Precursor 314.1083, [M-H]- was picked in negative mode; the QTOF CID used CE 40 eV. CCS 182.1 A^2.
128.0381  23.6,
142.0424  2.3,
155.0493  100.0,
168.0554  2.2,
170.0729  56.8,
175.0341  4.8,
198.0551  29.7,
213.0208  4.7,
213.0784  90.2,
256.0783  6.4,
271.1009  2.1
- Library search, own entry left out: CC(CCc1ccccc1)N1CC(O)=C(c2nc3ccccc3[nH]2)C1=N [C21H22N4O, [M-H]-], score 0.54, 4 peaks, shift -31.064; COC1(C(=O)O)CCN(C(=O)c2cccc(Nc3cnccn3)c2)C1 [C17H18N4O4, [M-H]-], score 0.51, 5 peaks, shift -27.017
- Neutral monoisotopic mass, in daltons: 315.1154
- Possible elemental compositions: C15H17N5OS (+0.6 ppm), C13H19FN3O3P (+2.4 ppm), C12H15F2N5O3 (+4.1 ppm), C10H17F4N5S (+4.8 ppm), C11H25NO5S2 (-5.8 ppm); 41 CHNOPSFCl formulas within 10 ppm
- Elemental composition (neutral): C15H17N5OS
- What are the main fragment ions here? 170.0729 C10H8N3-, 128.0381 C8H4N2-
- Which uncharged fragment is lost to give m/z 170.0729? C5H8N2OS
- SMILES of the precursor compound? CCCc1nsc(NC(=O)N(C)Cc2ccc(C#N)cc2)n1
